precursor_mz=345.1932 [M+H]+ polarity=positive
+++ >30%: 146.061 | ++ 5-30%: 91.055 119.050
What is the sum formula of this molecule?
C18H24N4O3
Report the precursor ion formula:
C18H25N4O3+
List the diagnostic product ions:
91.055 = benzyl/tropylium
What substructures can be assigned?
methoxy; tertiary amine; nitrile; urea; benzene ring; piperidine
Compound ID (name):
5-{[(3aR,7aS)-1-(2-methoxyethyl)-2-oxo-octahydro-1H-imidazo[4,5-c]pyridin-5-yl]methyl}-2-methoxybenzonitrile
Structure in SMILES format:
COCCN1C(=O)NC2CN(Cc3ccc(OC)c(C#N)c3)CCC21
MS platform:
Bruker timsTOF Pro 2
CE:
40 eV
CCS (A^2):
191.2
